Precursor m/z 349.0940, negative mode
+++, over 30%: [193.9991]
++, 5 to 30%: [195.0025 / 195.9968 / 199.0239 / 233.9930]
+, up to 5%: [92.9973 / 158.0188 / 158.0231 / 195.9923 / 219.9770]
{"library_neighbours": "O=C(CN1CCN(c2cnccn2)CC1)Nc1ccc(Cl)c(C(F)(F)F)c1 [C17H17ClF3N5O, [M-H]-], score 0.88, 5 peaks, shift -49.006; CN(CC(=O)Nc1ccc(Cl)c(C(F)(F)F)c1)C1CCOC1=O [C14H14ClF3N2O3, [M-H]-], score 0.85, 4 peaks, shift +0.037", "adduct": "[M-H]-", "neutral_mass": "350.1009", "formula": "C15H18ClF3N2O2", "smiles": "CC1CN(CC(=O)Nc2ccc(Cl)c(C(F)(F)F)c2)CC(C)O1", "name": "N-[4-chloro-3-(trifluoromethyl)phenyl]-2-(2,6-dimethylmorpholin-4-yl)acetamide", "instrument": "Bruker timsTOF Pro 2", "collision_energy": "60 eV", "ccs": "180.9"}
